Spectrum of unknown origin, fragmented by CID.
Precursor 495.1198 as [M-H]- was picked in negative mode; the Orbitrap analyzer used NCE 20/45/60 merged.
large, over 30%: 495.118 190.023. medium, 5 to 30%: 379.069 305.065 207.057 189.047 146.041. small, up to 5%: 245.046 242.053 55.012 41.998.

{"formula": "C24H16F4N6O2", "groups": "amide, nitrile, benzene ring, pyridine, pyrazole, trifluoromethyl, aryl fluoride", "smiles": "Cc1c(NC(=O)c2cc(C(N)=O)nc3cc(F)ccc23)c(C(F)(F)F)nn1Cc1ccc(C#N)cc1"}
